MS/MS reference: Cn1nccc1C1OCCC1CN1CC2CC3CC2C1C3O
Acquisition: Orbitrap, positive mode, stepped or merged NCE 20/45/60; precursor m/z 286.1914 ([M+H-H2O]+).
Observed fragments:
Abundant [above 30% of base peak]: 286.1913 | Less abundant [5-30%]: 95.0602	147.0916	149.1073	152.1069 | Low abundance [below 5%]: 67.0540	79.0540	82.0649	91.0540	93.0697	105.0697	106.0649	108.0806	118.0648	132.0682	133.0760	138.0913	190.1226	214.1341
